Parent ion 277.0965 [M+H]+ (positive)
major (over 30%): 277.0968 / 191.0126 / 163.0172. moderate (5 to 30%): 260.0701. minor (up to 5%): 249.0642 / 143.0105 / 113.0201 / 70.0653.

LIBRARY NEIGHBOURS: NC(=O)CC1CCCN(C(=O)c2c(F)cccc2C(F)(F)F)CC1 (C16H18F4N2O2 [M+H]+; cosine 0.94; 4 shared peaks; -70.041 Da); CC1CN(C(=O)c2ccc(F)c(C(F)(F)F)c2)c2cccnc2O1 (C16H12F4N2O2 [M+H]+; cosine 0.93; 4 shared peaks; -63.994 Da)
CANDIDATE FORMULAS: C12H12F4N2O (+2.3 ppm), C9H14ClFN6O (-3.4 ppm), C15H11F3N2 (+6.5 ppm); 35 CHNOPSFCl formulas within 10 ppm
FORMULA: C12H12F4N2O
FRAGMENTS: 260.0701 C12H10F4NO+; 191.0126 C8H3F4O+; 143.0105 C7H2F3+
GROUPS: amide, primary amine, benzene ring, pyrrolidine, trifluoromethyl, aryl fluoride
SMILES: C1CC(N)CN1C(=O)c1ccc(F)c(C(F)(F)F)c1
INSTRUMENT: Bruker timsTOF Pro 2
COLLISION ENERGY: stepped 20/40/60 eV
CCS: 159.0
